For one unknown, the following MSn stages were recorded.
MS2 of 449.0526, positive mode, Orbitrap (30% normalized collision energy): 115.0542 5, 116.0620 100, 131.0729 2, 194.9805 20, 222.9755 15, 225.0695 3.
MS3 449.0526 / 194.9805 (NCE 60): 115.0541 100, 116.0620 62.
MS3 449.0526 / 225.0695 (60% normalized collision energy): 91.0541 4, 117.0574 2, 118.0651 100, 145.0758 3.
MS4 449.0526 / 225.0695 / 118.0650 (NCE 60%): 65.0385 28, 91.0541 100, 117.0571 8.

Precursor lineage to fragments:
C20H22BrN2O3S+, minus C11H14N2O3S gives C9H8Br+
C20H22BrN2O3S+, minus C10H9BrO gives C10H13N2O2S+, minus C2H5NO2S gives C8H8N+
adduct: [M+H]+
formula: C20H21BrN2O3S
smiles: CS(=O)(=O)N1CCN(C(=O)C2(c3cccc(Br)c3)CC2)Cc2ccccc21
